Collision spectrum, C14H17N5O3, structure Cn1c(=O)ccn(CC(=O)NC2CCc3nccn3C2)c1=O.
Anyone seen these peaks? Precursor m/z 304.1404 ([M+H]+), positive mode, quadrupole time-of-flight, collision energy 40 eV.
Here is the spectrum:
faint, <5%: m/z 82.0529 [C4H6N2+], 139.0875, 106.0532 [C6H6N2+], 81.0450 [C4H5N2+], 167.0453 [C7H7N2O3+], 150.1033 [C8H12N3+]
moderate, 5-30%: m/z 82.0291 [C4H4NO+], 139.0506 [C6H7N2O2+], 304.1404 [C14H18N5O3+], 138.1034 [C7H12N3+], 247.1196, 119.0607 [C7H7N2+], 95.0609 [C5H7N2+], 148.0873 [C8H10N3+]
intense, >30%: m/z 164.0827 [C8H10N3O+], 121.0765 [C7H9N2+]
